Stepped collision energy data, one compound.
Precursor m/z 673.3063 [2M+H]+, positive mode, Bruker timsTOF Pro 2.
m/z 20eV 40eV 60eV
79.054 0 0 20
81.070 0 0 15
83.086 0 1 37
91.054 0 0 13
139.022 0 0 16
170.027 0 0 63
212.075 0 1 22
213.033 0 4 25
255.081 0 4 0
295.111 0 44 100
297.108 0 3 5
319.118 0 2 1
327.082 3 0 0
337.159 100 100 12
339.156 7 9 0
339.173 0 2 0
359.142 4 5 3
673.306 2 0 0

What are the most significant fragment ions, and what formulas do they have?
295.111 C14H19N2O3S+; 212.075 C10H14NO2S+; 170.027 C7H8NO2S+; 139.022 C7H7OS+; 91.054 C7H7+; 83.086 C6H11+; 81.070 C6H9+; 79.054 C6H7+
Which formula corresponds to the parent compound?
C17H24N2O3S
Proposed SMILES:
CC(C)NS(=O)(=O)c1cccc(CNC(=O)CC2C=CCC2)c1
Structure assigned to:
2-(cyclopent-2-en-1-yl)-N-({3-[(propan-2-yl)sulfamoyl]phenyl}methyl)acetamide
